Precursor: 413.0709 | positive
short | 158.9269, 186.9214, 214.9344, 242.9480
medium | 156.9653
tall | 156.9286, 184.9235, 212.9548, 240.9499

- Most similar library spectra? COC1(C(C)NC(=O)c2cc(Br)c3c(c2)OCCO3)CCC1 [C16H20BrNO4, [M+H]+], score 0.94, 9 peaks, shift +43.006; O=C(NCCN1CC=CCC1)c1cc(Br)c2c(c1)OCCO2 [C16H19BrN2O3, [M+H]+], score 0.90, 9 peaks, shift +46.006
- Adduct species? [M+H]+
- Provide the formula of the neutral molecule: C17H21BrN2O5
- Which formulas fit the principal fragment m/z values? 240.9499 C9H6BrO3+, 214.9344 C7H4BrO3+, 212.9548 C8H6BrO2+, 184.9235 C6H2BrO2+, 156.9653 C6H6Br+, 156.9286 C5H2BrO+
- Compound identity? ethyl 4-(8-bromo-2,3-dihydro-1,4-benzodioxine-6-amido)piperidine-1-carboxylate
- Resolved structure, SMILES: C(=O)(NC1CCN(C(=O)OCC)CC1)c1cc(Br)c2c(c1)OCCO2
- Instrument: Bruker timsTOF Pro 2
- Which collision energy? 60 eV
- CCS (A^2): 189.4
